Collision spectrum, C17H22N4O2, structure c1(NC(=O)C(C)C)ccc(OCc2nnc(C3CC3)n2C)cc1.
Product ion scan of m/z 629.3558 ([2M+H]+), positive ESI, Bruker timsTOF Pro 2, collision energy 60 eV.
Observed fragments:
137.0955	100
315.1818	60	C17H23N4O2+
136.0878	48	C7H10N3+
122.0718	15	C6H8N3+
297.1737	14	C17H21N4O+
245.1415	6	C13H17N4O+
255.1260	6	C14H15N4O+
96.0692	3
CCS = 242.8
